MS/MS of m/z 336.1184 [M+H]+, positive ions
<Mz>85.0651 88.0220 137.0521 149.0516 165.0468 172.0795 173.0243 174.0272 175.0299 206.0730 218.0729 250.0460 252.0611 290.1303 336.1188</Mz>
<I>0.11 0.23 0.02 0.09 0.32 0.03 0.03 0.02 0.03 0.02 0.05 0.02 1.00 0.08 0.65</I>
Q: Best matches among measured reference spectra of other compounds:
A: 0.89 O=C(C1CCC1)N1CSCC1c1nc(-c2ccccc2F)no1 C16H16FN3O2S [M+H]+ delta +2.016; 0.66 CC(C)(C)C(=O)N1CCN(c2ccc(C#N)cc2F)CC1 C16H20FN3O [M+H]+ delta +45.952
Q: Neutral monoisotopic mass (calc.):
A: 335.1104
Q: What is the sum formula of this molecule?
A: C16H18FN3O2S
Q: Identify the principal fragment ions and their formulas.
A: 252.0611 C11H11FN3OS+, 165.0468 C8H6FN2O+, 88.0220 C3H6NS+
Q: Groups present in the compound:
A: amide; thioether; benzene ring; aryl fluoride
Q: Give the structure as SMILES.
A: CC(C)(C)C(=O)N1CSCC1c1nc(-c2ccccc2F)no1
Q: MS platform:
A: Bruker timsTOF Pro 2
Q: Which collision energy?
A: 20 eV
Q: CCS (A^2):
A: 173.2
